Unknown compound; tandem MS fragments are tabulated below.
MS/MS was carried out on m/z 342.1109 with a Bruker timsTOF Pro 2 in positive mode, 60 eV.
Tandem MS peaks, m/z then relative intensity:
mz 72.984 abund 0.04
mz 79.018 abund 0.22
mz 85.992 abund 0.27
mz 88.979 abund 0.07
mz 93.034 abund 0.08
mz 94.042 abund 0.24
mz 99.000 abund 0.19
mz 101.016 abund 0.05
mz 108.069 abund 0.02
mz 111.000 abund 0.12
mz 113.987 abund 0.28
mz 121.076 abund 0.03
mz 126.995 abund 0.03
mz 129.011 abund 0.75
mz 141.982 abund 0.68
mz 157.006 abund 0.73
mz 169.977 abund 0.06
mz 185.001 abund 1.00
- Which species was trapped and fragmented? [M+H]+
- Top-ranked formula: C16H20ClNO5
- SMILES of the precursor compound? CCOc1c(Cl)cc(C(=O)N2CCCCC2C(=O)O)cc1OC
